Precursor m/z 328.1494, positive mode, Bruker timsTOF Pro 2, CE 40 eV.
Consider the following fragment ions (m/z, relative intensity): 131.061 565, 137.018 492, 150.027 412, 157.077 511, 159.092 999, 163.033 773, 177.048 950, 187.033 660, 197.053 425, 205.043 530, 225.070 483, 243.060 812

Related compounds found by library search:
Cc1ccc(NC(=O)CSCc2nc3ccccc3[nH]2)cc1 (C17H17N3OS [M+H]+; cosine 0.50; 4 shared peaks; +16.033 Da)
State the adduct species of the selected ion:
[M+H]+
Formula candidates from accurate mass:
C15H22FN3O2S (+1.4 ppm), C10H23ClFN7S (+4.0 ppm), C12H20F3N3O4 (+4.7 ppm), C12H24Cl2FN5 (+8.7 ppm), C10H20F3N7S (-9.7 ppm); 40 CHNOPSFCl formulas within 10 ppm
Top-ranked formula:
C15H22FN3O2S
Any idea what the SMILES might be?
N1(c2ncccc2S(=O)(=O)N2CCCCC2)CCCC(F)C1
